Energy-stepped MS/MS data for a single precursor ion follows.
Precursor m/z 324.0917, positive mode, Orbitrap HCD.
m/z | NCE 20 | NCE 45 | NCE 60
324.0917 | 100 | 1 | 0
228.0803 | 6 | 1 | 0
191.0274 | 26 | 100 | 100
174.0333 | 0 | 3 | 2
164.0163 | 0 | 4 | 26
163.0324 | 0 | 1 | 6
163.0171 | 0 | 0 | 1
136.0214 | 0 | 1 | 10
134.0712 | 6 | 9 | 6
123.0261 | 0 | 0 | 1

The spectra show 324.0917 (C16H14N5OS+) as the strongest signal at low energy, with 191.0274 (C9H7N2OS+) taking its place at high energy.
1. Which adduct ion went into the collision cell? [M+H]+
2. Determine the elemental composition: C16H13N5OS
3. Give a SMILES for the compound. Cc1cn2nc(C(=O)Nc3nc4c(C)cccc4s3)ccc2n1
